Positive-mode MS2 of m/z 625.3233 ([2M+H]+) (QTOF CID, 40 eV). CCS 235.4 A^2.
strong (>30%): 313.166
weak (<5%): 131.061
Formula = C17H20N4O2
Precursor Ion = C34H41N8O4+
Fragments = 313.166 C17H21N4O2+, 131.061 C8H7N2+
Smiles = Cc1noc(C)c1C(C)CNC(=O)Cc1c[nH]c2ncccc12
Name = N-[2-(3,5-dimethyl-1,2-oxazol-4-yl)propyl]-2-{1H-pyrrolo[2,3-b]pyridin-3-yl}acetamide
